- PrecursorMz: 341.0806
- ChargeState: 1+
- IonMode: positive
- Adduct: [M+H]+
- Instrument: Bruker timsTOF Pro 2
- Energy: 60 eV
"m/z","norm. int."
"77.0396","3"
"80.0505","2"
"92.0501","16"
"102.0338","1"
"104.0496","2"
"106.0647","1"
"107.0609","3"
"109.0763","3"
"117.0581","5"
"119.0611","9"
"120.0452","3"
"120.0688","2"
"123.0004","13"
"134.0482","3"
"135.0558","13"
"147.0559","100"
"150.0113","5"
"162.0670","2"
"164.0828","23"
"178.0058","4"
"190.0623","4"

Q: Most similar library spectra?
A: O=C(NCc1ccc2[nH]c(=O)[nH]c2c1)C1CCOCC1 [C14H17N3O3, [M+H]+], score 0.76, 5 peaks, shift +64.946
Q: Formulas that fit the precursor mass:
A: C17H13ClN4O2 (+1.8 ppm), C15H9F5N4 (-4.2 ppm), C10H18ClN4O5P (+8.8 ppm); 116 CHNOPSFCl formulas within 10 ppm
Q: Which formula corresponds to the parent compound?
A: C17H13ClN4O2
Q: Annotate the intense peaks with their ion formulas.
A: 164.0828 C8H10N3O+; 150.0113 C8H5ClN+; 147.0559 C8H7N2O+; 135.0558 C7H7N2O+; 119.0611 C7H7N2+
Q: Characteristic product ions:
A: 77.0396 = phenyl
Q: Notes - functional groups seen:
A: amide; benzene ring; indole; imidazole; aryl chloride
Q: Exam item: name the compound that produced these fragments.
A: 6-chloro-N-[(2-oxo-2,3-dihydro-1H-1,3-benzodiazol-5-yl)methyl]-1H-indole-2-carboxamide
Q: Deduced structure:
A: O=C(NCc1ccc2[nH]c(=O)[nH]c2c1)c1cc2ccc(Cl)cc2[nH]1
